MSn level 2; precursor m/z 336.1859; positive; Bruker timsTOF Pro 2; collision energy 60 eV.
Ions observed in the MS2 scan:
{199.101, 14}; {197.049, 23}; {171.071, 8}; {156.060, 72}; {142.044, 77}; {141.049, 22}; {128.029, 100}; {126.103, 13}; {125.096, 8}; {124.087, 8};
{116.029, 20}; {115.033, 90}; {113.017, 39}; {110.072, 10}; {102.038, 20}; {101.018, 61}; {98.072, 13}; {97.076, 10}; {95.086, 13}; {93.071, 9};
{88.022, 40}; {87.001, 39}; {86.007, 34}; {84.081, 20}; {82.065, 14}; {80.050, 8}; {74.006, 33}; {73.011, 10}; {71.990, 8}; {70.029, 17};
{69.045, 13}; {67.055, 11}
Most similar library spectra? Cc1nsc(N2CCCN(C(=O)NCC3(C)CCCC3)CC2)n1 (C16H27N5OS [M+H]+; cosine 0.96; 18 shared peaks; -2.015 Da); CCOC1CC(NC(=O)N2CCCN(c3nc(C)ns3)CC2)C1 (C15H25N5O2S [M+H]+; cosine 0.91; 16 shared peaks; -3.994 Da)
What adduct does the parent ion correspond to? [M+H]+
So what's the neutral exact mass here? 335.1780
Composition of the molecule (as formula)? C16H25N5OS
Any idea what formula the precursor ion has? C16H26N5OS+
Which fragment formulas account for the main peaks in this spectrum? 156.060 C6H10N3S+, 142.044 C5H8N3S+, 128.029 C4H6N3S+, 113.017 C4H5N2S+, 101.018 C3H5N2S+
What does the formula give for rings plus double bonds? 7
Enter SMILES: Cc1nsc(N2CCCN(C(=O)NCC3CC=CCC3)CC2)n1
